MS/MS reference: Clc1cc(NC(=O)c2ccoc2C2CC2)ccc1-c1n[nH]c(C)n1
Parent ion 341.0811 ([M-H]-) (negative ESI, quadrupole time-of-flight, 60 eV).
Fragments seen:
**HIGH** 102.0345 [C7H4N-] / 115.0306 / 116.0503 / 128.0372 / 171.0672 [C9H7N4-] / 197.0456 [C10H5N4O-]
**MID** 156.0205 / 169.0520 [C9H5N4-]
